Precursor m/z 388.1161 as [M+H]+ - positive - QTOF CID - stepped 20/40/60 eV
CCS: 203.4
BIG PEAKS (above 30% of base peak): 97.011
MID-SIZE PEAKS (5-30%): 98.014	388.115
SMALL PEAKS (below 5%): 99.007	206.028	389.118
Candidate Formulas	C19H18F5NS (+2.1 ppm), C18H18ClN5O3 (-2.6 ppm), C17H15F2N7S (+2.7 ppm), C19H21N3O2S2 (+3.4 ppm), C14H26ClNO7S (-7.8 ppm); 136 CHNOPSFCl formulas within 10 ppm
Formula	C19H21N3O2S2
Fragments	206.028 C10H8NO2S+, 97.011 C5H5S+
Smiles	O=C1CCSc2ccc(C(=O)N3CCN(Cc4cccs4)CC3)cc2N1
